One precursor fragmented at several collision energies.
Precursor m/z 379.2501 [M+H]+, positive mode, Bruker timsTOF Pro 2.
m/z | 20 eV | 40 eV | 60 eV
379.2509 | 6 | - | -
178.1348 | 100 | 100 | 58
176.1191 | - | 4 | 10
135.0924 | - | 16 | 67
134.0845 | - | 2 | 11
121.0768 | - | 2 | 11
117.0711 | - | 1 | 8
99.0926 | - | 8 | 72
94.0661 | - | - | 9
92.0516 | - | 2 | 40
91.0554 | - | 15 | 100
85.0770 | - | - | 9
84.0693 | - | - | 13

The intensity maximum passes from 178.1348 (C10H16N3+) at low energy to 91.0554 (C7H7+) at high energy.
- Give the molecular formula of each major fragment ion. 178.1348 C10H16N3+; 176.1191 C10H14N3+; 135.0924 C8H11N2+; 134.0845 C8H10N2+; 121.0768 C7H9N2+; 99.0926 C5H11N2+; 92.0516 C6H6N+; 91.0554 C7H7+
- What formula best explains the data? C23H30N4O
- SMILES: O=C(NC(c1ccccc1)C1CCCC1)N1CCN(Cc2ccccn2)CC1
